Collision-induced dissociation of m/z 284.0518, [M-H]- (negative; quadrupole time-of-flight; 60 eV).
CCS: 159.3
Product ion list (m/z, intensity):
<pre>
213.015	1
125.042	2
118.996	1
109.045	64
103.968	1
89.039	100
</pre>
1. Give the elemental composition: C11H12FN3O3S
2. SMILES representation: CCc1nc(NS(=O)(=O)c2cccc(F)c2C)no1
